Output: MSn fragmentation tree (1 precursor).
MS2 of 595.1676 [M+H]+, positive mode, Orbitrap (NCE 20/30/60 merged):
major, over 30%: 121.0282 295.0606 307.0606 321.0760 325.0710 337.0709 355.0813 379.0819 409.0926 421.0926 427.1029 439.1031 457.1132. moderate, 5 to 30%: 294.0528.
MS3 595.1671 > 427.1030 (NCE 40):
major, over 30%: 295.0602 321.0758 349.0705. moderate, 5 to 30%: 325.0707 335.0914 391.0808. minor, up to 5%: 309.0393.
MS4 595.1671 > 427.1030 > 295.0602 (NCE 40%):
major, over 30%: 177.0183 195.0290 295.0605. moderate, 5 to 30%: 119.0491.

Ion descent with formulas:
C27H31O15+ -(C5H12O6)-> C22H19O9+ -(C5H8O4)-> C17H11O5+
FORMULA	C27H30O15
CLASS	Flavonoids / Flavonoid glycosides
NP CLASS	Shikimates and Phenylpropanoids > Flavonoids > Flavones
SMILES	O=c1cc(-c2ccc(O)cc2)oc2c(C3OC(CO)C(O)C(O)C3O)c(O)c(C3OC(CO)C(O)C(O)C3O)c(O)c12
NAME	Vicenin 2
